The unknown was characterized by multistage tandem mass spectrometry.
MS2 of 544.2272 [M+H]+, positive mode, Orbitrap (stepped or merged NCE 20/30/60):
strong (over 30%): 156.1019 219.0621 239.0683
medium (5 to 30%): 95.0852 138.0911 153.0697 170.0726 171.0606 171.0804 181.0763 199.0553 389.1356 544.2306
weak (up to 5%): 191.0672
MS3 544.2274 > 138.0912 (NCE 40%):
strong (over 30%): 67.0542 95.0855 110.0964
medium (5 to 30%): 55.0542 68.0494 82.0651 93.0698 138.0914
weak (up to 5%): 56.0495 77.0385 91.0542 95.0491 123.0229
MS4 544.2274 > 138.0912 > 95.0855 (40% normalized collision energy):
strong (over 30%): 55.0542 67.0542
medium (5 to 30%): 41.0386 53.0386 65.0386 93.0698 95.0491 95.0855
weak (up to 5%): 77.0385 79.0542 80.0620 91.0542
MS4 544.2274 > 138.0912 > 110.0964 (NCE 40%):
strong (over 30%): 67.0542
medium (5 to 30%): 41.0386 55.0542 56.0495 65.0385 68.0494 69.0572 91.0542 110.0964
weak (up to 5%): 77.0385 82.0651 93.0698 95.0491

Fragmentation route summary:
C28H32F6NO3+ -(C20H20F6O2)-> C8H12NO+ -(CHNO)-> C7H11+
C28H32F6NO3+ -(C20H20F6O2)-> C8H12NO+ -(CO)-> C7H12N+
{"formula": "C28H31F6NO3", "name": "Autotaxin modulator 1", "smiles": "C(F)(F)(F)c1c(OC2CCC(C(F)(F)F)CC2)ccc2ccc(C(C)N3C4CCC3CC(C(=O)O)C4)cc12"}
